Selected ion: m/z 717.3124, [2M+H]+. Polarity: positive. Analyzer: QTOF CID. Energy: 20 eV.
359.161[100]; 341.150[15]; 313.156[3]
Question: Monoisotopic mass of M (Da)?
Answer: 358.1529
Question: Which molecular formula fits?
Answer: C19H22N2O5
Question: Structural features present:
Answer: carboxylic acid, amide, imide, benzene ring
Question: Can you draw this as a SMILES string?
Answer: Cc1ccc2c(c1)C(=O)N(CCC(=O)NC1(C(=O)O)CCCCC1)C2=O
